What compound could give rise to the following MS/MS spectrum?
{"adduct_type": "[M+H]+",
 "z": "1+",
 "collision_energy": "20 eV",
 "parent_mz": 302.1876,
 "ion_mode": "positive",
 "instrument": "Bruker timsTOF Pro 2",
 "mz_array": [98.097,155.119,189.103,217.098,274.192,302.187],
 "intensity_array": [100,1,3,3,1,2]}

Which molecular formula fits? C17H23N3O2. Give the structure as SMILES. Cc1cc(C)cc(OCc2noc(CN(C)C3CCC3)n2)c1. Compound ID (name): N-({3-[(3,5-dimethylphenoxy)methyl]-1,2,4-oxadiazol-5-yl}methyl)-N-methylcyclobutanamine.
